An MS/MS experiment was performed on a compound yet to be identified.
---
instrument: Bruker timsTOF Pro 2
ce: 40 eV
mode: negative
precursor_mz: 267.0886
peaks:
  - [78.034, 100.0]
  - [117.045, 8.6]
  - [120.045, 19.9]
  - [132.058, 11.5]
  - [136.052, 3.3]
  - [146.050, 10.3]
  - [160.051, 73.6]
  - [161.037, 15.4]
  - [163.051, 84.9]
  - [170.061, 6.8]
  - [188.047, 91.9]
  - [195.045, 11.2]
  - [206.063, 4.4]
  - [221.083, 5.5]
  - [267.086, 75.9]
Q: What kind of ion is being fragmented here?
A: [M-H]-
Q: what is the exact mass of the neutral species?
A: 268.0960
Q: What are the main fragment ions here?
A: 188.047 C9H6N3O2-; 160.051 C8H6N3O-; 78.034 C5H4N-
Q: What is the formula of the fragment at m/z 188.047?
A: C9H6N3O2-
Q: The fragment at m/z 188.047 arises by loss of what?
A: C5H5N
Q: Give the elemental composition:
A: C14H12N4O2
Q: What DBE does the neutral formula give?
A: 11
Q: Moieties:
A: amide; pyridine; furan; pyrimidine
Q: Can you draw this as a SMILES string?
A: O=C(Nc1ncnc2oc(C)c(C)c12)c1cccnc1
